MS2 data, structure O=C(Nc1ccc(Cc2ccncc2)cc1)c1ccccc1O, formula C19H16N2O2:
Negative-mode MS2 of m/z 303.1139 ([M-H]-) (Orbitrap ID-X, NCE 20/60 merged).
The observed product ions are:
| m/z | rel. int. |
|---|---|
| 93.0340 | 268 |
| 122.0605 | 57 |
| 183.0919 | 532 |
| 303.1137 | 999 |
